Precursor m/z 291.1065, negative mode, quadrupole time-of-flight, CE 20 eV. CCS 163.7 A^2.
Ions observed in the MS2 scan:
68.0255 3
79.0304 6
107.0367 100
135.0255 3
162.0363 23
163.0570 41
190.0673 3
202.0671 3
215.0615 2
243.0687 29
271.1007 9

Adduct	[M-H]-
Precursor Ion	C14H13F2N4O-
Formula	C14H14F2N4O
Rdbe	9
Smiles	O=C(Cn1ccnn1)NC1(c2ccc(F)cc2F)CCC1
